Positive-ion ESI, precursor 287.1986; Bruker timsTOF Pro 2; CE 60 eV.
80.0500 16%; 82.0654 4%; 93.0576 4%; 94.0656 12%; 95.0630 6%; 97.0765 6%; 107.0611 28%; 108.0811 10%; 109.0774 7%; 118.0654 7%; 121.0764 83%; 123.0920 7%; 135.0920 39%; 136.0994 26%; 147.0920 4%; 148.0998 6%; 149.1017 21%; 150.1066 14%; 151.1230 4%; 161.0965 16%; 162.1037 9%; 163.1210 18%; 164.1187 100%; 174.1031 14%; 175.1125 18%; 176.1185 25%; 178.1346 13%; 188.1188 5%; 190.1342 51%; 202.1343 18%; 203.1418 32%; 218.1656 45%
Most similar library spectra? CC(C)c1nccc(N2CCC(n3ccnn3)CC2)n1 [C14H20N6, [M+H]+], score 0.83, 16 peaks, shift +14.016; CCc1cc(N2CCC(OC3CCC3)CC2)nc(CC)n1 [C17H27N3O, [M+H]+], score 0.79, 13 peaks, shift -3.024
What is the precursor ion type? [M+H]+
Monoisotopic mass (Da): 286.1906
Assigned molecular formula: C15H22N6
Fragment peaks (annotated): 190.1342 C11H16N3+, 164.1187 C9H14N3+, 121.0764 C7H9N2+
Proposed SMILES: n1(C2CCCN(c3cc(CC)nc(CC)n3)C2)ccnn1
Any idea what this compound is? 2,4-diethyl-6-[3-(1H-1,2,3-triazol-1-yl)piperidin-1-yl]pyrimidine
